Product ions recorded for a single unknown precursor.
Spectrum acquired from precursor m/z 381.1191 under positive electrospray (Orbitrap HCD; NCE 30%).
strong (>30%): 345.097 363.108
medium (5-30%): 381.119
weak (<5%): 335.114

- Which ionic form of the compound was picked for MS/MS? [M+H]+
- Molecular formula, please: C19H16N4O5
- Name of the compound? 5-))2-)4-(Carboxymethyl)anilino(pyrimidin-4-yl(amino(-2-hydroxybenzoic acid
- Elucidated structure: O=C(O)Cc1ccc(Nc2nccc(Nc3ccc(O)c(C(=O)O)c3)n2)cc1
